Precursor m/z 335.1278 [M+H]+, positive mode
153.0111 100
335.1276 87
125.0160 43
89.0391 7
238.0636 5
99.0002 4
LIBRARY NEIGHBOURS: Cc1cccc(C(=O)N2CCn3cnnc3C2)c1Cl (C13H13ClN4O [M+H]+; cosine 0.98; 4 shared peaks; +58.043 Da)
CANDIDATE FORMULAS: C21H18O4 (0.0 ppm), C13H22N2O6S (+2.0 ppm), C14H18N6O2S (-2.0 ppm), C16H19ClN4O2 (+2.6 ppm), C11H20Cl2N8 (+5.2 ppm); 76 CHNOPSFCl formulas within 10 ppm
FORMULA: C16H19ClN4O2
FRAGMENTS: 238.0636 C12H13ClNO2+, 153.0111 C8H6ClO+, 125.0160 C7H6Cl+, 89.0391 C7H5+
DIAGNOSTIC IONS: 125.0160 = chlorobenzyl
RDBE: 9
SMILES: CCn1cnnc1C1CN(C(=O)c2cccc(C)c2Cl)CCO1
INSTRUMENT: Bruker timsTOF Pro 2
COLLISION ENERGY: 20/40/60 eV combined
CCS: 171.0
